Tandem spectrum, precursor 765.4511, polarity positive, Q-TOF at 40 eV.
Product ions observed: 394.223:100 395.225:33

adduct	[2M+Na]+
neutral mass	371.2321
formula	C20H29N5O2
